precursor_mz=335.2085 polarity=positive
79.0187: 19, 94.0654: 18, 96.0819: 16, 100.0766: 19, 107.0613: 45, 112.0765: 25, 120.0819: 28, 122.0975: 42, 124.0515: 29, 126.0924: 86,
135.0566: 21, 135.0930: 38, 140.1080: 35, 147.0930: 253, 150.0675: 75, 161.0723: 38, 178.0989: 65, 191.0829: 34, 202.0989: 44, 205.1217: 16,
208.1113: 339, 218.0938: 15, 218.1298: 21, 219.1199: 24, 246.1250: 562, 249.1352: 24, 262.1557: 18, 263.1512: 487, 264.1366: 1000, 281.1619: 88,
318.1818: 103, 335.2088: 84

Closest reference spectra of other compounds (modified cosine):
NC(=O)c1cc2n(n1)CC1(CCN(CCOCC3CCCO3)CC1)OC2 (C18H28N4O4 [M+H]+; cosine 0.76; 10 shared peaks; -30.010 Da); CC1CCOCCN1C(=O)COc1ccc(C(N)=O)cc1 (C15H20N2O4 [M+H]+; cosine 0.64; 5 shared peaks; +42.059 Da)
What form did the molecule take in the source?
[M+H]+
What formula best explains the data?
C17H26N4O3
Which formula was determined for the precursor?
C17H27N4O3+
Peak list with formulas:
318.1818 C17H24N3O3+; 281.1619 C13H21N4O3+; 264.1366 C13H18N3O3+; 263.1512 C13H19N4O2+; 246.1250 C13H16N3O2+; 150.0675 C7H8N3O+; 147.0930 C9H11N2+; 126.0924 C7H12NO+
Losses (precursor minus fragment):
H3N (ammonia) to 318.1818
Which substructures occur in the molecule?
amide, tertiary amine, piperidine, pyrazole
Propose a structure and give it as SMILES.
NC(=O)c1cc2n(n1)CC1(CCN(CCOCC3CC3)CC1)OC2
Which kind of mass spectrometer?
Bruker timsTOF Pro 2
CE:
40 eV
CCS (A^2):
189.2
